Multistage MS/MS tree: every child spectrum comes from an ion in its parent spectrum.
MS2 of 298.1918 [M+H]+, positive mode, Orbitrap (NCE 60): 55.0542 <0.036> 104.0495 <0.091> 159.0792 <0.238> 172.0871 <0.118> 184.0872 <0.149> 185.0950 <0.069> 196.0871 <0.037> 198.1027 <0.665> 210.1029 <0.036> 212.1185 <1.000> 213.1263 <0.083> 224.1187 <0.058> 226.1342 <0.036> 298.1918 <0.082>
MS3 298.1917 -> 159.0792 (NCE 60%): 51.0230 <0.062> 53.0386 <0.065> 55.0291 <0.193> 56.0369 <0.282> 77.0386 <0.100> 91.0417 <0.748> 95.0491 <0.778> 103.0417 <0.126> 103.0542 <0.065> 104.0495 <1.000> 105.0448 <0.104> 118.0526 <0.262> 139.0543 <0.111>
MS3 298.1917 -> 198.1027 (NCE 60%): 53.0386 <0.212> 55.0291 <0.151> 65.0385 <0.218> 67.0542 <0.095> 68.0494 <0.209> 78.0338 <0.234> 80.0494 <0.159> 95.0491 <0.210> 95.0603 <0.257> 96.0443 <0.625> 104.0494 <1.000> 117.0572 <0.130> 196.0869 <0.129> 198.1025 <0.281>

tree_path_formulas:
C18H24N3O+ -(C9H15O)-> C9H9N3+
C18H24N3O+ -(C6H12O)-> C12H12N3+
- Which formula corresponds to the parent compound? C18H23N3O
- Proposed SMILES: c1ccc(-c2nnc3n2CCCCC3C2CCOCC2)cc1
